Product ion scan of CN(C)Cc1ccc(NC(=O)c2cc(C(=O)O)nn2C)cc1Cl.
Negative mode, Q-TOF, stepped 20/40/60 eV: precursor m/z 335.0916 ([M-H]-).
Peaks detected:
264.091 (100), 335.091 (97), 291.102 (57), 125.035 (10), 220.040 (7), 247.052 (4), 81.045 (2)
CCS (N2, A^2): 205.3
